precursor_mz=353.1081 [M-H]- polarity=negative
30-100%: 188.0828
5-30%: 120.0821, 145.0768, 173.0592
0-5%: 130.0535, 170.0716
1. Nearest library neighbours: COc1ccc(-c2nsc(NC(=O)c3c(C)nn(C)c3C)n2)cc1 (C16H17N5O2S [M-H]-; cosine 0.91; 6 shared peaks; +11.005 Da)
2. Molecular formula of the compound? C18H18N4O2S
3. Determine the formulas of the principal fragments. 145.0768 C9H9N2-; 130.0535 C8H6N2-; 120.0821 C8H10N-
4. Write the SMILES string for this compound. CCc1ccc(C(=O)Nc2nc(-c3ccc(OC)cc3)ns2)c(C)n1
5. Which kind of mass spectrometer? Bruker timsTOF Pro 2
6. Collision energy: 60 eV
7. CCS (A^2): 194.1
